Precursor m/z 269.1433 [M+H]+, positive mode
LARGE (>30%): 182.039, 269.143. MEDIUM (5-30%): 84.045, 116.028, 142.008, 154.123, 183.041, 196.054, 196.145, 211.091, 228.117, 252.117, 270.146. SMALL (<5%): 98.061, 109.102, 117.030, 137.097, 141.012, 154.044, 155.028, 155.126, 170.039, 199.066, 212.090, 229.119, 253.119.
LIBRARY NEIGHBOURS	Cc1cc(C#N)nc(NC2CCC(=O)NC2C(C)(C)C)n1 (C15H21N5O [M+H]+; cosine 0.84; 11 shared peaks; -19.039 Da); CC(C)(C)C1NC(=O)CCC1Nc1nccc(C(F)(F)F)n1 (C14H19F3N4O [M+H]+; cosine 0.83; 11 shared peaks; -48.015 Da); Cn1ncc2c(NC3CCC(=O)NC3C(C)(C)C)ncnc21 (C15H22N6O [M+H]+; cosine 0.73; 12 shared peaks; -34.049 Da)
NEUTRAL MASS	268.1358
FORMULA	C12H20N4OS
PRECURSOR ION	C12H21N4OS+
RDBE	5
SMILES	Cc1nsc(NC2CCC(=O)NC2C(C)(C)C)n1
INSTRUMENT	Bruker timsTOF Pro 2
COLLISION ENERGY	20 eV
CCS	165.8
